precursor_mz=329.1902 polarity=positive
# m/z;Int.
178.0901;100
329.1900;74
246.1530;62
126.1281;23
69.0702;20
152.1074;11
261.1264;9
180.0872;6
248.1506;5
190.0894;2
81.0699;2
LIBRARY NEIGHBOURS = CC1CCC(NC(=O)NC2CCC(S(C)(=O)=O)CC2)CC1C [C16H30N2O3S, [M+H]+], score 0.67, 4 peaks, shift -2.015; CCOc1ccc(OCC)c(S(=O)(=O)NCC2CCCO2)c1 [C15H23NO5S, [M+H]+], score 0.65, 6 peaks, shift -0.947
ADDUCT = [M+H]+
FORMULA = C16H28N2O3S
RDBE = 4
SMILES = CC(C1CC1)N(C(=O)NC1CCCCC1S(C)(=O)=O)C1CC1
INSTRUMENT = Bruker timsTOF Pro 2
COLLISION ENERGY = 20 eV
CCS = 173.9
